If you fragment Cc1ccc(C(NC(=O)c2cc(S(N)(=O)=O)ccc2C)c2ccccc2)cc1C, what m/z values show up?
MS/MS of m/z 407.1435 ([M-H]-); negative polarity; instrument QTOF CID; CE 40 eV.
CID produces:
61.970 | 3 "NOS-"; 79.981 | 100 "H2NO2S-"; 102.035 | 11 "C7H4N-"; 106.066 | 2 "C7H8N-"; 130.066 | 30 "C9H8N-"; 170.028 | 66 "C7H8NO2S-"; 213.032 | 13 "C8H9N2O3S-"; 236.109 | 6 "C16H14NO-"; 407.144 | 9 "C23H23N2O3S-"
